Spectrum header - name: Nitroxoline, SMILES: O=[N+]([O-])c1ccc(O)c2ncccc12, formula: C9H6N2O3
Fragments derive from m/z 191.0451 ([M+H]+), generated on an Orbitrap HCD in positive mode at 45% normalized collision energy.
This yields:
strong (>30%): 145.0523 [C9H7NO+]
medium (5-30%): 148.0395 93.0572
weak (<5%): 117.0573 [C8H7N+] 149.0474 191.0457 [C9H7N2O3+] 161.0474 79.0416
